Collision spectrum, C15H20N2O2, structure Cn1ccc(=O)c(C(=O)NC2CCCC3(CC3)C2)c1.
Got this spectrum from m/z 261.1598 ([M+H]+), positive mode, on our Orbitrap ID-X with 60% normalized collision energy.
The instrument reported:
41.038:4 43.054:2 53.038:4 55.054:6 65.038:4 67.054:100 79.054:4 80.049:5 81.070:12 92.049:35 95.013:2 108.044:11 109.101:7 135.055:9 136.039:15
